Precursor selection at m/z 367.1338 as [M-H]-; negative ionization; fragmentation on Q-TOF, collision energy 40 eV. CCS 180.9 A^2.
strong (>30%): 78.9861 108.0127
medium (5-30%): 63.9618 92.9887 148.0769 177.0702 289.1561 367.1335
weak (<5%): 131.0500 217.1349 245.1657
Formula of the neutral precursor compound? C17H24N2O5S
Tentative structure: CN(C1CCN(C(=O)CCc2ccc(C(=O)O)cc2)CC1)S(C)(=O)=O
